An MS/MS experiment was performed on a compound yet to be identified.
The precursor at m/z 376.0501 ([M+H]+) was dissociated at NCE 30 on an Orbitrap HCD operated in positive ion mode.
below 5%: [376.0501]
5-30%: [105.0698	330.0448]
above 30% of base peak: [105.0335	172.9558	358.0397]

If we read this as [M+H]+, the neutral should be 376.0501 - 1.0073 = 375.0428 Da.
Entry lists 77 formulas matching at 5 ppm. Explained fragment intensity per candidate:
C19H15Cl2NO3 -0.2 ppm, 100%
C18H15ClNO4P +0.3 ppm, 100%
C9H13Cl2F2N7O3 +0.9 ppm, 100%
C13H12F2N3O6P -0.9 ppm, 100%
Tie-break: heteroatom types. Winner C19H15Cl2NO3 (-0.2 ppm, RDBE 12); runner-up C18H15ClNO4P needs more element kinds.
The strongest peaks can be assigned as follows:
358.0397 C19H14Cl2NO2+, loss of water (H2O)
330.0448 C18H14Cl2NO+, loss of formic acid (or H2O + CO) (CH2O2)
Here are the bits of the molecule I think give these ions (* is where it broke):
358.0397 *C(=O)CCCc1nc(-c2ccc(Cl)c(Cl)c2)c(-c2ccccc2)o1
330.0448 *CCCc1nc(-c2ccc(Cl)c(Cl)c2)c(-c2ccccc2)o1
Formula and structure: C19H15Cl2NO3; O=C(O)CCCc1nc(-c2ccc(Cl)c(Cl)c2)c(-c2ccccc2)o1
